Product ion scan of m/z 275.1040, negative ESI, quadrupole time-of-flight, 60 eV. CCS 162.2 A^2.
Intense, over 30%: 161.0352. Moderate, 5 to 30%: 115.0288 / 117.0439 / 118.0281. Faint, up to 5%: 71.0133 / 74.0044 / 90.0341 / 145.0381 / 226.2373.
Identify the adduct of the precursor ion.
[M-H]-
Which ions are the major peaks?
161.0352 C8H5N2O2-; 117.0439 C7H5N2-; 115.0288 C7H3N2-
Give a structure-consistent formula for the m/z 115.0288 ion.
C7H3N2-
Elemental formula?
C14H16N2O4
Predicted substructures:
ester, benzene ring, pyrimidine
What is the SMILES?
CC(C)OC(=O)CCn1c(=O)[nH]c2ccccc2c1=O
Name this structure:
propan-2-yl 3-(2,4-dioxo-1,2,3,4-tetrahydroquinazolin-3-yl)propanoate
